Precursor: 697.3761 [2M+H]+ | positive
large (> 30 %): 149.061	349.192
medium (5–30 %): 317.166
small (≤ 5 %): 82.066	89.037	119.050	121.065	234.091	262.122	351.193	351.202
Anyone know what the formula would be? C22H24N2O2. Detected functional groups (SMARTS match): amide, methoxy, benzene ring, indole, piperidine. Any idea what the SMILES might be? COCc1cccc(C(=O)N2CCC(c3cc4ccccc4[nH]3)CC2)c1. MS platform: Bruker timsTOF Pro 2. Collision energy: stepped 20/40/60 eV. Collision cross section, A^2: 267.7.
